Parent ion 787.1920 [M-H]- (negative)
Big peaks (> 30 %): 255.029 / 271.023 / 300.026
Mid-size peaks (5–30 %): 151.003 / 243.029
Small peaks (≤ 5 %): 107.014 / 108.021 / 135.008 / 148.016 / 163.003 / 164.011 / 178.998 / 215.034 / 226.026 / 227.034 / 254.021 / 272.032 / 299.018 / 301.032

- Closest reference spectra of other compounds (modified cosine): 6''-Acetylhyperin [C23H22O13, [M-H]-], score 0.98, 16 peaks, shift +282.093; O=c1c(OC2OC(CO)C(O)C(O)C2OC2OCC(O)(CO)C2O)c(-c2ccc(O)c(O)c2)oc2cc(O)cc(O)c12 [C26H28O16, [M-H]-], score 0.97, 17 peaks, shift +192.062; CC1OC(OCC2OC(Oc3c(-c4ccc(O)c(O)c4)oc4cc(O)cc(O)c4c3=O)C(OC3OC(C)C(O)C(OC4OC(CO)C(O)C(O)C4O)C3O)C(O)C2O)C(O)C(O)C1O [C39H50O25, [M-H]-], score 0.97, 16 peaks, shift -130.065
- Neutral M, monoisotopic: 788.2011
- Give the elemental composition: C33H40O22
- Fragment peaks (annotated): 300.026 C15H8O7-, 271.023 C14H7O6-, 255.029 C14H7O5-, 254.021 C14H6O5-, 151.003 C7H3O4-
- Biosynthetic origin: Shikimates and Phenylpropanoids > Flavonoids
- Write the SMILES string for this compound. O=c1c(OC2OC(CO)C(O)C(O)C2OC2OC(CO)C(O)C(O)C2OC2OC(CO)C(O)C(O)C2O)c(-c2ccc(O)c(O)c2)oc2cc(O)cc(O)c12
- Instrument: Orbitrap ID-X
- Which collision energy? NCE 60
